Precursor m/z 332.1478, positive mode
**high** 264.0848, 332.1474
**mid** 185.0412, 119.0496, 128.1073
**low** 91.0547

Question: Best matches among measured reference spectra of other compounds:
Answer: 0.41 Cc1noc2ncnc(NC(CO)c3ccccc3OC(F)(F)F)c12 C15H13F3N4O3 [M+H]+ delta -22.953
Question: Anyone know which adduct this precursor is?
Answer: [M+H]+
Question: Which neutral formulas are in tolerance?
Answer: C16H20F3NO3 (+3.0 ppm), C19H17N5O (-8.4 ppm), C11H19ClFN9 (-9.3 ppm); 47 CHNOPSFCl formulas within 10 ppm
Question: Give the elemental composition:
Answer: C16H20F3NO3
Question: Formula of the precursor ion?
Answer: C16H21F3NO3+
Question: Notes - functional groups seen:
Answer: alcohol, secondary amine, benzene ring, trifluoromethyl
Question: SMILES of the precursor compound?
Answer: OCC(NC1COC2(CCC2)C1)c1ccccc1OC(F)(F)F
Question: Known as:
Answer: 2-({5-oxaspiro[3.4]octan-7-yl}amino)-2-[2-(trifluoromethoxy)phenyl]ethan-1-ol
Question: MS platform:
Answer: Bruker timsTOF Pro 2
Question: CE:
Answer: 20 eV
Question: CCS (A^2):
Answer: 169.4
